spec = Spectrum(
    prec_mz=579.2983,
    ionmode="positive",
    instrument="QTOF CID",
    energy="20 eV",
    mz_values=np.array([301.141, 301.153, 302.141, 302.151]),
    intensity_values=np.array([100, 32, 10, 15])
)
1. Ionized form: [2M+Na]+
2. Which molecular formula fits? C14H19FN4O
